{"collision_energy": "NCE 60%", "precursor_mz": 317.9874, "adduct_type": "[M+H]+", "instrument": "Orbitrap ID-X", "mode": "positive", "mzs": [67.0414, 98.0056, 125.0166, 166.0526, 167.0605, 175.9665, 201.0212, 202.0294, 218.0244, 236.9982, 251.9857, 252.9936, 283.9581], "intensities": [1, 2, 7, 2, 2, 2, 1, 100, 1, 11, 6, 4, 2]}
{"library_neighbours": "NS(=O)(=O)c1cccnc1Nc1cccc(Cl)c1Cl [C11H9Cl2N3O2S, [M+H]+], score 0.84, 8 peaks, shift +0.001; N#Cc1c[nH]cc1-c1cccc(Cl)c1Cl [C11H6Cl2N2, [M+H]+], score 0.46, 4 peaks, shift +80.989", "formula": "C11H9Cl2N3O2S", "smiles": "NS(=O)(=O)c1cnccc1Nc1ccc(Cl)c(Cl)c1"}
